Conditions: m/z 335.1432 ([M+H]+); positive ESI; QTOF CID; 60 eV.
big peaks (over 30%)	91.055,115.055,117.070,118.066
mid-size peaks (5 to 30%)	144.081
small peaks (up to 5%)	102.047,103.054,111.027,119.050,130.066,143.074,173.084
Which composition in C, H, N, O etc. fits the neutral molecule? C17H22N2O3S
Present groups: amide, benzene ring
Give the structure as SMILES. Cc1ccc(-c2nc(CS(=O)CC(=O)NCC(C)C)co2)cc1
Name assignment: 2-{[2-(4-methylphenyl)-1,3-oxazol-4-yl]methanesulfinyl}-N-(2-methylpropyl)acetamide
